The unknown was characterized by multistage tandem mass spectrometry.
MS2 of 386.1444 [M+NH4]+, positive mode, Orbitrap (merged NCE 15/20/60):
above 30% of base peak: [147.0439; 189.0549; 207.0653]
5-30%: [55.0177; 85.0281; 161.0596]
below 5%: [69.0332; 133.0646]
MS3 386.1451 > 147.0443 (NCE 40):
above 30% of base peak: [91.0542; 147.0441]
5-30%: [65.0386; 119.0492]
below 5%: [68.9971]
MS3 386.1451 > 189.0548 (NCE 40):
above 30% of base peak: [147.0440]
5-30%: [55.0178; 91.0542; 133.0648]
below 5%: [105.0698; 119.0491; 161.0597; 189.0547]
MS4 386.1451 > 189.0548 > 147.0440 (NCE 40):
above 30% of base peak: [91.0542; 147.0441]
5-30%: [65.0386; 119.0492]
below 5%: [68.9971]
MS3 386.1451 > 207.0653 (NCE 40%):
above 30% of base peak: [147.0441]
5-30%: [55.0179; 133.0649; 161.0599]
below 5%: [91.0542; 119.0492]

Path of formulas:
C17H24NO9+ -(C8H17NO7)-> C9H7O2+
C17H24NO9+ -(C6H15NO6)-> C11H9O3+ -(C2H2O)-> C9H7O2+
C17H24NO9+ -(C6H13NO5)-> C11H11O4+
Formula: C17H20O9
Np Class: Shikimates and Phenylpropanoids > Coumarins > Simple coumarins
Smiles: c1coc2cc(OC3OC(CO)C(O)C(O)C3O)c(CCC(=O)O)cc12
Name: Cnidioside A
